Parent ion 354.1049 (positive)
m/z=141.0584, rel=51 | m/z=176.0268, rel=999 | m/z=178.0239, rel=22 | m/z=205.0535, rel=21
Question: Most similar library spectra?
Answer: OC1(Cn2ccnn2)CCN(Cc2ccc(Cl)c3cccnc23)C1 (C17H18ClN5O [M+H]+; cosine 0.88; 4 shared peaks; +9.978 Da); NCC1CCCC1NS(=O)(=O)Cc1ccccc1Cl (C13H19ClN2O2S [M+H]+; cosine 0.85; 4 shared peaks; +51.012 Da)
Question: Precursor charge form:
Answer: [M+H]+
Question: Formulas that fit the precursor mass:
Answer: C16H20ClN3O2S (+3.3 ppm), C9H19F3N3O6P (+3.6 ppm), C11H14F3N5O5 (+8.3 ppm); 96 CHNOPSFCl formulas within 10 ppm
Question: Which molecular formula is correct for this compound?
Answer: C16H20ClN3O2S
Question: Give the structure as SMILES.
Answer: O=S(=O)(CCNCc1ccc(Cl)c2cccnc12)N1CCCC1
Question: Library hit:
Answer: [(5-chloroquinolin-8-yl)methyl][2-(pyrrolidine-1-sulfonyl)ethyl]amine
Question: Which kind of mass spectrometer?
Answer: Bruker timsTOF Pro 2
Question: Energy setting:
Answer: 40 eV
Question: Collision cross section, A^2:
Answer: 178.4
